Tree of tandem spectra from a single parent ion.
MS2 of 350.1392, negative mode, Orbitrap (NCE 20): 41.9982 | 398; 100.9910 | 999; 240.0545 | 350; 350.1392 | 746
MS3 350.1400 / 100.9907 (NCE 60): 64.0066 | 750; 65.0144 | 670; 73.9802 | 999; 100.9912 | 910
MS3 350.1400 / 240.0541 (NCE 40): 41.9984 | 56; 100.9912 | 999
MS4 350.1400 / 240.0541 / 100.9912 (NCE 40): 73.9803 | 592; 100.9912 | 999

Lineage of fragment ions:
C16H21ClN5O2-, minus C13H19N3O2 gives C3H2ClN2-
C16H21ClN5O2-, minus C6H10N2 gives C10H11ClN3O2-, minus C7H9NO2 gives C3H2ClN2-
ADDUCT	[M-H]-
FORMULA	C16H22ClN5O2
SMILES	Cc1cc(CC(=O)NC2CC(Cn3cc(Cl)cn3)CC2O)n(C)n1
